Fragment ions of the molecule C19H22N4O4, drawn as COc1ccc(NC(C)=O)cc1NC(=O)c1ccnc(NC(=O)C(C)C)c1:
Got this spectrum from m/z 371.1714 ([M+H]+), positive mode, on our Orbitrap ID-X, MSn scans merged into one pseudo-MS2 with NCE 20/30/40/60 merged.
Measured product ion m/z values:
major: 371.1711, 301.1298, 259.1191, 121.0395, 66.0337 | moderate: 191.0815, 111.0552, 93.0446
